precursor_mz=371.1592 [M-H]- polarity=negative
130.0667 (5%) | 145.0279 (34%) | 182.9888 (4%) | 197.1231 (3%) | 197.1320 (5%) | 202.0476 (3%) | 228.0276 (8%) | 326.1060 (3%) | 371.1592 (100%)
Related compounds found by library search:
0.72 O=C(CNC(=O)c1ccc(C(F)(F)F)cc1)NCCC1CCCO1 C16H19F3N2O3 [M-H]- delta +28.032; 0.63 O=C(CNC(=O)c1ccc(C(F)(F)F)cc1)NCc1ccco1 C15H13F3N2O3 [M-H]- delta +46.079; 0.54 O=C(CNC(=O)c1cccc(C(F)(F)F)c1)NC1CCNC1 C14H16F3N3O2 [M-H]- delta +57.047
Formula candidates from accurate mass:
C20H27ClF2O2 (-0.8 ppm), C18H23F3N2O3 (+1.1 ppm), C12H28N4O7S (-3.7 ppm), C26H22F2 (-6.7 ppm), C13H30Cl2N6S (+9.4 ppm); 80 CHNOPSFCl formulas within 10 ppm
Elemental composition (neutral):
C18H23F3N2O3
Top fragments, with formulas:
228.0276 C10H5F3NO2-; 145.0279 C7H4F3-
Molecular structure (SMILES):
CC(C)C1CC(NC(=O)CNC(=O)c2ccc(C(F)(F)F)cc2)CCO1
MS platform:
Bruker timsTOF Pro 2
Energy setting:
20/40/60 eV combined
CCS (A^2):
192.9
